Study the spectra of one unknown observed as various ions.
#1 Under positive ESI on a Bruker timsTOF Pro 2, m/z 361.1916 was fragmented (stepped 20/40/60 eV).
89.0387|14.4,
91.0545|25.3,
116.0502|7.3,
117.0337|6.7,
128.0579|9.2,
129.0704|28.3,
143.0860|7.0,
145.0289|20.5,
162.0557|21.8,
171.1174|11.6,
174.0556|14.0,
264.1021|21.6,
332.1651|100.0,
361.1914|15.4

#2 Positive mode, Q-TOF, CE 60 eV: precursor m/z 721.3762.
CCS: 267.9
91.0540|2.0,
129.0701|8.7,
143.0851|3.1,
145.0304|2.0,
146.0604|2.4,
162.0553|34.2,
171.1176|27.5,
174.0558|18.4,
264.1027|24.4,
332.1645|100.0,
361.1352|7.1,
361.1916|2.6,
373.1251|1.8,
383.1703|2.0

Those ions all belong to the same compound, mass 360.1843 from 361.1916 as [M+H]+; 360.1845 from 721.3762 as [2M+H]+.
formula	C23H24N2O2
fragments	from the [M+H]+ precursor, 332.1651 C22H22NO2+; 264.1021 C17H14NO2+; 162.0557 C9H8NO2+; 129.0704 C10H9+; 91.0545 C7H7+
smiles	C1CCC2C1C(c1ccccc1)CN2C(=O)C1CNC(=O)c2ccccc21
